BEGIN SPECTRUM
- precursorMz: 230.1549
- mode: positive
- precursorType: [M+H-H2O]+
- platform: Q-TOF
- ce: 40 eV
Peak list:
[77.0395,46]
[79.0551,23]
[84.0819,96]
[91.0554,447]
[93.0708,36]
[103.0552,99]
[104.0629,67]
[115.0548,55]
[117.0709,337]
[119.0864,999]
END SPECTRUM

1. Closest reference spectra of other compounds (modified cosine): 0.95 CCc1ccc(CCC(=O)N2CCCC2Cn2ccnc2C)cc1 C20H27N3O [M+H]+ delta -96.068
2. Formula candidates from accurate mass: C12H22FNO3 (-0.7 ppm), C8H21N7S (+1.1 ppm), C15H21NO2 (+3.9 ppm), C10H22ClN5 (+7.3 ppm), C12H25NO2S (-9.8 ppm)
3. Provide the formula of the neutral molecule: C15H21NO2
4. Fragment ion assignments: 119.0864 C9H11+; 117.0709 C9H9+; 91.0554 C7H7+
5. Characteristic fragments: 91.0554 = benzyl/tropylium; 77.0395 = phenyl
6. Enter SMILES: CCc1ccccc1CC(=O)NCC(O)C1CC1
